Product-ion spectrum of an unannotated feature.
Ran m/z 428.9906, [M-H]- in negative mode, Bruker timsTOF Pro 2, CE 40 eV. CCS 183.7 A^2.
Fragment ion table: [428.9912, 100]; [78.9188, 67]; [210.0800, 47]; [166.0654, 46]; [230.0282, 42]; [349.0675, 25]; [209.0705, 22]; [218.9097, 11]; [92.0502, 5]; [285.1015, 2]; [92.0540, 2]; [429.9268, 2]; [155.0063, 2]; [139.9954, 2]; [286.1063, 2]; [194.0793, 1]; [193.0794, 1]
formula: C19H15BrN2O3S
smiles: c1cccc(C(=O)Nc2ccccc2)c1NS(=O)(=O)c1ccccc1Br
